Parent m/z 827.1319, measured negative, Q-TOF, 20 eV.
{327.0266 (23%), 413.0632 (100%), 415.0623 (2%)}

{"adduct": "[2M-H]-", "formula": "C17H16F2N2O6S", "precursor_ion": "C34H31F4N4O12S2-", "rdbe": "10"}
